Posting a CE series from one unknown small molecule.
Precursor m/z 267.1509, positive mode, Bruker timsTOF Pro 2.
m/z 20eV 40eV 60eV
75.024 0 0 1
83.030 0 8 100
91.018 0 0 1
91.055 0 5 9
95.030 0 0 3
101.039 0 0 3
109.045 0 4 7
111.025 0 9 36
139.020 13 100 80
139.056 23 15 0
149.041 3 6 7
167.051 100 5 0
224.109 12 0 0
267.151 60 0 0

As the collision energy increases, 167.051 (C9H8FO2+) gives way to 83.030 (C5H4F+) as the dominant ion.
Which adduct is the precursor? [M+H]+
Major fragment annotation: 224.109 C12H15FNO2+; 167.051 C9H8FO2+; 139.056 C8H8FO+; 139.020 C7H4FO2+; 111.025 C6H4FO+; 83.030 C5H4F+
Formula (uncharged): C14H19FN2O2
Identify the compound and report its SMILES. N1CCCN(C(=O)c2cccc(F)c2OCC)CC1
Annotated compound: 1-(2-ethoxy-3-fluorobenzoyl)-1,4-diazepane
